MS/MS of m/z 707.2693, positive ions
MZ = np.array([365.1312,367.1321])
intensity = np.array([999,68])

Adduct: [2M+Na]+
Formula: C16H23FN2O3S
Instrument: Bruker timsTOF Pro 2
Collision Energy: 20 eV
Ccs: 258.0
